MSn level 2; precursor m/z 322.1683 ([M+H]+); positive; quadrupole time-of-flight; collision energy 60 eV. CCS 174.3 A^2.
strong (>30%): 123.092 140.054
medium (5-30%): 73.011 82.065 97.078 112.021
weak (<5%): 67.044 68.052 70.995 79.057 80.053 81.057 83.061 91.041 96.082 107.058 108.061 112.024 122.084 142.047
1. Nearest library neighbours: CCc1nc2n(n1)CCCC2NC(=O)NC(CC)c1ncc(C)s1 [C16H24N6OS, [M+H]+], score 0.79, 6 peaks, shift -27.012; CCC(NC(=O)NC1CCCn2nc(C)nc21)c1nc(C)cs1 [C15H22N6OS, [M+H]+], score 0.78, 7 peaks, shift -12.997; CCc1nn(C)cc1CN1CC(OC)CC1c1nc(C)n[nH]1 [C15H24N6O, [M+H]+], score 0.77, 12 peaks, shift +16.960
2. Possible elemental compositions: C14H27NO5S (+0.1 ppm), C15H23N5OS (-4.1 ppm), C10H20F5N5O (+6.9 ppm), C18H27NS2 (+7.9 ppm); 27 CHNOPSFCl formulas within 10 ppm
3. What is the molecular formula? C15H23N5OS
4. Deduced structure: CCC(NC(=O)NC(C)c1cn(C)nc1C)c1nc(C)cs1
